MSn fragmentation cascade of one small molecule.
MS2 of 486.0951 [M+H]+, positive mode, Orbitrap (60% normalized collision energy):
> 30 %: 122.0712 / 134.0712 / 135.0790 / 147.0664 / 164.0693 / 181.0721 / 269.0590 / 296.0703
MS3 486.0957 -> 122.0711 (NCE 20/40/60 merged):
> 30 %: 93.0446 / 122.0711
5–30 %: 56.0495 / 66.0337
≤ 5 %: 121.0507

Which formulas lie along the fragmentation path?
C20H18Cl2N9O2+ -(C14H10Cl2N6O2)-> C6H8N3+
formula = C20H17Cl2N9O2
class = Diazines / Pyrimidines and pyrimidine derivatives
smiles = Nc1nc(NCCNc2ncc(-n3ccnc3)c(-c3ccc(Cl)cc3Cl)n2)ccc1[N+](=O)[O-]
